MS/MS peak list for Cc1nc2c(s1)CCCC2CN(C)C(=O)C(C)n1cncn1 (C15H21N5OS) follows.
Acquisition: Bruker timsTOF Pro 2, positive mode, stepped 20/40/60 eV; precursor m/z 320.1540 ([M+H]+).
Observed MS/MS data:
strong (>30%): 166.069 [C9H12NS+] 320.155 [C15H22N5OS+]
medium (5-30%): 91.054 97.011 [C5H5S+] 125.042 [C7H9S+] 152.053 [C8H10NS+] 154.069 [C8H12NS+] 164.053 [C9H10NS+] 167.067 195.096 [C10H15N2S+] 197.111 [C10H17N2S+] 251.122 [C13H19N2OS+]
